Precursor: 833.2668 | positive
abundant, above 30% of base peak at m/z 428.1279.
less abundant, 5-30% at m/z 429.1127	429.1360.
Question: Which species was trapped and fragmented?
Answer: [2M+Na]+
Question: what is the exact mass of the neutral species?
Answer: 405.1372
Question: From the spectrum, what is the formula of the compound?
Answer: C20H19N7OS
Question: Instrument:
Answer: Bruker timsTOF Pro 2
Question: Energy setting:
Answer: 20 eV
Question: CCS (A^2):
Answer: 264.2
